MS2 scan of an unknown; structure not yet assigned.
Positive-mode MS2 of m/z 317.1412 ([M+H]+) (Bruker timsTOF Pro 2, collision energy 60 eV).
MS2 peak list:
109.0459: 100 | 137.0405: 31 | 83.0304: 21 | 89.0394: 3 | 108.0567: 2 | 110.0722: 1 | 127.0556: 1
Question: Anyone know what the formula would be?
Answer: C16H17FN4O2
Question: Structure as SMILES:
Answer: c1c(C(=O)NC2CCN(c3cnn(C)c3)C2=O)ccc(F)c1C
